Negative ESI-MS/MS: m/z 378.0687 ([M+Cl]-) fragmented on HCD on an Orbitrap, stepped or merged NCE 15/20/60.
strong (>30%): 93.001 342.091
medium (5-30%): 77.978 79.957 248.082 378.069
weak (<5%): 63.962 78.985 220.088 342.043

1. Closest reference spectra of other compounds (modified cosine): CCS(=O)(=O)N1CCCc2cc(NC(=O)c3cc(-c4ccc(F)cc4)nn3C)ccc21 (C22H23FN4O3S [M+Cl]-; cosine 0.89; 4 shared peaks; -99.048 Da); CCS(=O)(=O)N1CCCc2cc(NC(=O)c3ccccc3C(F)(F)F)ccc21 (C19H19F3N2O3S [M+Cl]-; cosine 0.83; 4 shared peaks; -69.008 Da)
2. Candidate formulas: C17H17N3O3S (+0.7 ppm), C9H21N5O5S2 (+2.6 ppm), C16H22ClNO3S (-4.6 ppm); 39 CHNOPSFCl formulas within 5 ppm
3. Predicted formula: C17H17N3O3S
4. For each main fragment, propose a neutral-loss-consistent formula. 342.091 C17H16N3O3S-; 248.082 C15H10N3O-; 93.001 C2H5O2S-; 79.957 O3S-; 77.978 CH2O2S-
5. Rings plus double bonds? 11
6. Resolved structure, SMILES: CS(=O)(=O)CC(=O)NCc1ccc(-n2cnc3ccccc32)cc1
